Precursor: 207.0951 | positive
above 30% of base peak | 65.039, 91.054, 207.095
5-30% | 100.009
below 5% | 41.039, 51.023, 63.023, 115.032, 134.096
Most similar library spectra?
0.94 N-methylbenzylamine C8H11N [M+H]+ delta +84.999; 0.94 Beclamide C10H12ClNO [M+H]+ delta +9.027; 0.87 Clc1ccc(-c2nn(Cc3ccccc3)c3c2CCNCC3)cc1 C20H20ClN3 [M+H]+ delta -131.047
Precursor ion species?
[M+H]+
Exact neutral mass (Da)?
206.0878
Formulas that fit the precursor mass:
C11H14N2S (+0.3 ppm), C10H16ClFO (+2.2 ppm), C9H16FO2P (+3.1 ppm)
Neutral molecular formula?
C11H14N2S
Major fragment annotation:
115.032 C4H7N2S+; 100.009 C3H4N2S+; 91.054 C7H7+
Give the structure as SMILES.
CSC1=NCCN1Cc1ccccc1
Instrument:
Orbitrap ID-X, MSn scans merged into one pseudo-MS2
Collision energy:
merged NCE 20/30/40/60
